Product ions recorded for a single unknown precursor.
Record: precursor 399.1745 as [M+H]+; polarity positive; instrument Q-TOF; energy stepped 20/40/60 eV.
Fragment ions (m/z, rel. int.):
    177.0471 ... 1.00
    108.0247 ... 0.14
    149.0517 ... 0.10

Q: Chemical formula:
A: C20H20F2N6O
Q: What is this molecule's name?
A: 1-[2-fluoro-4-(5-methyl-1H-1,2,3,4-tetrazol-1-yl)benzoyl]-4-(2-fluorophenyl)-1,4-diazepane
Q: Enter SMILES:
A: Cc1nnnn1-c1ccc(C(=O)N2CCCN(c3ccccc3F)CC2)c(F)c1
